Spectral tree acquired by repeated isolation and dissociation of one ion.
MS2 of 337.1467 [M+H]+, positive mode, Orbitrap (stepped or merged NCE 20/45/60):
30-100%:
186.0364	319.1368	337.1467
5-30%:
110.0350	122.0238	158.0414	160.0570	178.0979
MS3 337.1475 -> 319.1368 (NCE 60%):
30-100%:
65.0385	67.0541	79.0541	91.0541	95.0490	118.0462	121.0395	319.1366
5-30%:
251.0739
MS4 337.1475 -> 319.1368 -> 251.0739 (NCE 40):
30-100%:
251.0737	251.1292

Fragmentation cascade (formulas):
C16H19F2N4O2+ -(H2O)-> C16H17F2N4O+ -(C5H8)-> C11H9F2N4O+
Formula	C16H18F2N4O2
Smiles	O=C(Nc1cc(C2CCCC2)[nH]n1)c1ccc(OCC(F)F)nc1
